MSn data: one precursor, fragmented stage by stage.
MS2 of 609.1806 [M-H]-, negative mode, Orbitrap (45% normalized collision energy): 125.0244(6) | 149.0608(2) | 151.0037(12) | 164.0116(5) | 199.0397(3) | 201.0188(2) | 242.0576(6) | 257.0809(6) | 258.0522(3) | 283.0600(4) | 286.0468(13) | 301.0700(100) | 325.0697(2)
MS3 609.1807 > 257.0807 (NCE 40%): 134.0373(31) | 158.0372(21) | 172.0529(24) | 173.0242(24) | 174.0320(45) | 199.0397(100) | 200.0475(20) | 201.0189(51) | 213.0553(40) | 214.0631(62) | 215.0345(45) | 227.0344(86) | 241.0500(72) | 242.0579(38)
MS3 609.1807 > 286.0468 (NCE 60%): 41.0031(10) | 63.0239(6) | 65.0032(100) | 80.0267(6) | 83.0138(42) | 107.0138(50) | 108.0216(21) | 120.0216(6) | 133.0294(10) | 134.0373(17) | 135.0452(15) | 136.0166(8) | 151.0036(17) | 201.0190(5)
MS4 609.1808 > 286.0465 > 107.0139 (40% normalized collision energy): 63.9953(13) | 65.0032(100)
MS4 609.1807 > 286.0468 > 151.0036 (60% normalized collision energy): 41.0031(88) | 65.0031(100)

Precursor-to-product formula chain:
C28H33O15- -(C13H20O11)-> C15H13O4-
C28H33O15- -(C13H23O9)-> C15H10O6- -(C9H7O4)-> C6H3O2-
C28H33O15- -(C13H23O9)-> C15H10O6- -(C8H7O2)-> C7H3O4-
Question: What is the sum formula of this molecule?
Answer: C28H34O15
Question: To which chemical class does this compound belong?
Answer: Flavonoid glycosides
Question: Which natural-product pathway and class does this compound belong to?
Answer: Shikimates and Phenylpropanoids; Flavonoids; Flavanones
Question: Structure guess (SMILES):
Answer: COc1ccc(C2CC(=O)c3c(O)cc(OC4OC(CO)C(O)C(O)C4OC4OC(C)C(O)C(O)C4O)cc3O2)cc1O
Question: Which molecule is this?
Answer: Neohesperidin
Question: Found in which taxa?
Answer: Citrus reticulata, Citrus deliciosa, among others
